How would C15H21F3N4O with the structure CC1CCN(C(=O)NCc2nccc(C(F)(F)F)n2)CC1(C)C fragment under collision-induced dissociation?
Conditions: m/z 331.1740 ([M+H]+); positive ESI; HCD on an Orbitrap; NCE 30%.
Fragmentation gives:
large (over 30%): 98.096; 154.122. medium (5 to 30%): 69.070; 112.075; 112.112; 128.143. small (up to 5%): 111.117; 204.038.
